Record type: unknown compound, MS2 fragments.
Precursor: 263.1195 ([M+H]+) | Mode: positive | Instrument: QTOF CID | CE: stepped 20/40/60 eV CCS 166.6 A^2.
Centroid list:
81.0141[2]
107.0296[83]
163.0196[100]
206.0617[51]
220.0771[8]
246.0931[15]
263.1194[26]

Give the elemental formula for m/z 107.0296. C7H4F+. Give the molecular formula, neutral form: C14H15FN2O2. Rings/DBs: 8. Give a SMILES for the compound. CC1CN(C(=O)c2cc3cc(F)ccc3o2)CCN1.
